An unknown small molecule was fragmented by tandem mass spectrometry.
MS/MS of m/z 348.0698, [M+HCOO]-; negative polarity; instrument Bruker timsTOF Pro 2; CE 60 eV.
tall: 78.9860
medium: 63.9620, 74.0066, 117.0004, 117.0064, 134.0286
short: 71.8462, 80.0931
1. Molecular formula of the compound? C11H17N3O3S2
2. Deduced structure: Cc1nc(CCNC(=O)NC2CCS(=O)(=O)C2)cs1
3. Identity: 1-(1,1-dioxo-1lambda6-thiolan-3-yl)-3-[2-(2-methyl-1,3-thiazol-4-yl)ethyl]urea
